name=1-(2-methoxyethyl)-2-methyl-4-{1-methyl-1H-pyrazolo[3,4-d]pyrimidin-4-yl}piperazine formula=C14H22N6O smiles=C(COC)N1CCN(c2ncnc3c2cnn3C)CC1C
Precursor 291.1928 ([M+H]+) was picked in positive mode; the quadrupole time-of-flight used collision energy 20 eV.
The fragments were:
dominant [above 30% of base peak]: 216.1251 [C11H14N5+],291.1933 [C14H23N6O+],190.1094 [C9H12N5+],176.0940 [C8H10N5+] | minor [below 5%]: 142.1234 [C8H16NO+],116.1077 [C6H14NO+]
CCS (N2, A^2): 171.3
